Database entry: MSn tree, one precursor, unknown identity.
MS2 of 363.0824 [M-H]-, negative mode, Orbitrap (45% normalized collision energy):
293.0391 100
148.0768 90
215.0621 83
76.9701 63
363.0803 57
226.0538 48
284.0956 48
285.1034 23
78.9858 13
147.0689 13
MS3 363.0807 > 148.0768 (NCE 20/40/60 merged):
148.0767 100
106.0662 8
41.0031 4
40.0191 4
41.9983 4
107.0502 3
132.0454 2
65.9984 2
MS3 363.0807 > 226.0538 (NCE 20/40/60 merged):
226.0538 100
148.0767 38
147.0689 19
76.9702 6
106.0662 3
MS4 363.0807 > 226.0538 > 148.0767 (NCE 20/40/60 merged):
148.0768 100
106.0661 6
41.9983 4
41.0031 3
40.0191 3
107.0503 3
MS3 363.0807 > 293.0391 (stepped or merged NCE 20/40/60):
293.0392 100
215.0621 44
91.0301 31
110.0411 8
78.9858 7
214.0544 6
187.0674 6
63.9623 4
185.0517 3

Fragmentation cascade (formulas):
C17H16FN2O4S- -(C8H6FNO3S)-> C9H10NO-
C17H16FN2O4S- -(C7H4FNO)-> C10H12NO3S- -(CH2O2S)-> C9H10NO-
C17H16FN2O4S- -(CH7FO2)-> C16H9N2O2S-
Candidate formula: C17H17FN2O4S
What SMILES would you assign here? CC1(C)Oc2cc(NS(C)(=O)=O)ccc2N(c2ccc(F)cc2)C1=O
